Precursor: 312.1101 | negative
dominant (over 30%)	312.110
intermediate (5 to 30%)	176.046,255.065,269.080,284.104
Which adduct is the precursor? [M-H]-. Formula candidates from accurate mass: C15H15N5O3 (-0.4 ppm), C12H24FNO3S2 (-2.5 ppm), C10H15F4N5O2 (+3.8 ppm); 19 CHNOPSFCl formulas within 5 ppm. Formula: C15H15N5O3. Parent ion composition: C15H14N5O3-. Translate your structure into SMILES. CCn1nnc2c(=O)n(CC(=O)c3ccc(OC)cc3)cnc21. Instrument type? Orbitrap ID-X. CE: NCE 20%.
